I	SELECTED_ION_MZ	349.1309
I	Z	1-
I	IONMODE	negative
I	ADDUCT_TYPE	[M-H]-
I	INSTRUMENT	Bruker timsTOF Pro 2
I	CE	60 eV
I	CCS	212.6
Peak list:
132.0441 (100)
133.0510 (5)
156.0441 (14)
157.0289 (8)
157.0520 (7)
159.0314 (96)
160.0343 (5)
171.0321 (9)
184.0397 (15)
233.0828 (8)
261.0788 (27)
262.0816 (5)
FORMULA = C19H18N4O3
GROUPS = lactone; amide; benzene ring; pyridine; pyrazole
SMILES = O=C(Nc1cnc2c(cnn2C(C)C)c1)C1Cc2ccccc2C(=O)O1
